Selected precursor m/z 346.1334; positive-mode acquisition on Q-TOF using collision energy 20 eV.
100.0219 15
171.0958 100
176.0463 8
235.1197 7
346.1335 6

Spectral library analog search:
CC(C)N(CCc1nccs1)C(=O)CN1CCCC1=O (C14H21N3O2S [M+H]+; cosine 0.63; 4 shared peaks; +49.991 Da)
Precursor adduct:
[M+H]+
How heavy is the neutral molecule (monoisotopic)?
345.1259
Possible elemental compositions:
C16H19N5O2S (+0.5 ppm), C14H26Cl2FNO3 (-3.6 ppm), C8H18ClF2N9O2 (+6.1 ppm); 65 CHNOPSFCl formulas within 10 ppm
Proposed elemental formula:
C16H19N5O2S
Which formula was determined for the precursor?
C16H20N5O2S+
Can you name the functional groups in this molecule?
amide; pyridine; pyrazole; thiazole
Structure, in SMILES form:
CC(C)N(CCc1nccs1)C(=O)c1cnc2c(cnn2C)c1O
